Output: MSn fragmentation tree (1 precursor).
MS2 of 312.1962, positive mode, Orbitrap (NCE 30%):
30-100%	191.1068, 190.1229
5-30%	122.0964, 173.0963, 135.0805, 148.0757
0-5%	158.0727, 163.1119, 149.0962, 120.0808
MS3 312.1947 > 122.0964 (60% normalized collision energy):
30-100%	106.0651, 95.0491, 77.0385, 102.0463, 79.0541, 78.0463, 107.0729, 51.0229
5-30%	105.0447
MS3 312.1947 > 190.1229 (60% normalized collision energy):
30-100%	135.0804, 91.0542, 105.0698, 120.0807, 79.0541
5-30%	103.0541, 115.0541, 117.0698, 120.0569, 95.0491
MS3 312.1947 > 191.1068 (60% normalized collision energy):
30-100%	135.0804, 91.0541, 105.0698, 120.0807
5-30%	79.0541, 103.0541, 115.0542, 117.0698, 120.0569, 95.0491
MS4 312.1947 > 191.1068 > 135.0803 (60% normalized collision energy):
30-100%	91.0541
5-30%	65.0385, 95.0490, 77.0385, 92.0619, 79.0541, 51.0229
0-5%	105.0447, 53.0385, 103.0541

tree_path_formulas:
C20H26NO2+ -(C12H14O2)-> C8H12N+
C20H26NO2+ -(C8H10O)-> C12H16NO+
C20H26NO2+ -(C8H11N)-> C12H15O2+ -(C3H4O)-> C9H11O+
1. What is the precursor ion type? [M+H]+
2. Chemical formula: C20H25NO2
3. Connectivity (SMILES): COc1ccc(CCCC(=O)Nc2cc(C)ccc2C)cc1C
4. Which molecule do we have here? N-(2,5-dimethylphenyl)-4-(4-methoxy-3-methylphenyl)butanamide
